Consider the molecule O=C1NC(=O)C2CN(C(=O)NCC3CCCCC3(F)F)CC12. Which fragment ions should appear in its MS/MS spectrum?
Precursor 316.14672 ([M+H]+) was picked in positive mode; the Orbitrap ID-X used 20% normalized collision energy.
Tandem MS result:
"质荷比","相对强度","归属"
"113.07593","60","C7H10F+"
"167.04518","131","C7H7N2O3+"
"184.07165","521","C7H10N3O3+"
"196.07146","750","C8H10N3O3+"
"296.14026","1000","C14H19FN3O3+"
"316.14636","259","C14H20F2N3O3+"
